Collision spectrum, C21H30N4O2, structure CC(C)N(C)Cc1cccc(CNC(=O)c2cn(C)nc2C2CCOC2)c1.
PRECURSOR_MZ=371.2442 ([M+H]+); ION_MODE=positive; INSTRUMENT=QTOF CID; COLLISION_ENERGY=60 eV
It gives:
MZ	norm. int.	label
151.088	3	C8H11N2O+
149.072	17	C8H9N2O+
134.049	2	C7H6N2O+
133.077	3	C8H9N2+
123.093	3	C7H11N2+
123.057	3	C6H7N2O+
121.077	12	C7H9N2+
108.046	5	C6H6NO+
105.071	100	C8H9+
103.055	14	C8H7+
95.061	3	C5H7N2+
94.066	8
92.051	3	C6H6N+
80.051	6
79.056	15	C6H7+
77.040	15	C6H5+
